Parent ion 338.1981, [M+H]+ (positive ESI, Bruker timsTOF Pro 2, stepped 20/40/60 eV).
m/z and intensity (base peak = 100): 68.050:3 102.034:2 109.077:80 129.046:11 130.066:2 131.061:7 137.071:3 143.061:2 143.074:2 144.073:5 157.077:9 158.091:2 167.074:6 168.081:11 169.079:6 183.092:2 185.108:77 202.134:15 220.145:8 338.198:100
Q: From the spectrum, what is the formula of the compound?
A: C19H23N5O
Q: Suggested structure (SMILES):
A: C1C(NC(=O)Cc2c(C)n[nH]c2C)CCCN1c1ccccc1C#N
